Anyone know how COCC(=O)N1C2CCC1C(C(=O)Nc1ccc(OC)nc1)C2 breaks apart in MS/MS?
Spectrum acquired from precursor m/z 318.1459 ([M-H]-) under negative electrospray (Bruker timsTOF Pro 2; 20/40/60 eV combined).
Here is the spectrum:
mz,intensity,formula
108.033,47,C5H4N2O-
122.060,6,C7H8NO-
123.056,20,C6H7N2O-
135.020,21,C6H3N2O2-
231.102,4,
246.125,100,C13H16N3O2-
303.124,2,C15H17N3O4-
318.147,56,C16H20N3O4-
Ion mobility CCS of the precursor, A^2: 178.1
